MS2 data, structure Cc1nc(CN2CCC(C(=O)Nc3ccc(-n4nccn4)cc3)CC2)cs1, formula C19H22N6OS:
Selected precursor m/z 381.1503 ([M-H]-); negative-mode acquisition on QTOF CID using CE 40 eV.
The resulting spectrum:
+++ above 30% of base peak: 159.0678 / 381.1503 / 270.1362 / 268.1209. + below 5%: 213.0779.
